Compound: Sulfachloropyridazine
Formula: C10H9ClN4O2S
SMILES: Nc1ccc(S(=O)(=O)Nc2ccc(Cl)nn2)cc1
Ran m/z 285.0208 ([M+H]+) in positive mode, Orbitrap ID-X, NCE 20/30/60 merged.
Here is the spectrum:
mz:65.0384 | relInt:24; mz:80.0493 | relInt:4; mz:91.0541 | relInt:7;
mz:92.0493 | relInt:58 | annotation:C6H6N+; mz:108.0443 | relInt:43; mz:110.0599 | relInt:13;
mz:130.0166 | relInt:4 | annotation:C4H5ClN3+; mz:156.0114 | relInt:100 | annotation:C6H6NO2S+; mz:285.0215 | relInt:8 | annotation:C10H10ClN4O2S+
